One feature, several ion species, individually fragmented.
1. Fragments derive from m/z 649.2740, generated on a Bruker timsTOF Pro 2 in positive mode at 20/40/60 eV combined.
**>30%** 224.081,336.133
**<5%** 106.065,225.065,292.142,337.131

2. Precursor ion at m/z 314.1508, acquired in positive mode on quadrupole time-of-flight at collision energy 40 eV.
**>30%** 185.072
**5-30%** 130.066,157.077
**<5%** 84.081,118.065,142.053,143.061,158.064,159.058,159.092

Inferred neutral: 313.1424 from 649.2740 as [2M+Na]+, 313.1435 from 314.1508 as [M+H]+
- Which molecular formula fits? C17H19N3O3
- Which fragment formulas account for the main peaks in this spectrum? from the [M+H]+ precursor, 185.072 C11H9N2O+, 157.077 C10H9N2+
- Tentative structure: Cc1ccccc1-n1cc(C(=O)NC(C)(C(=O)O)C2CC2)cn1
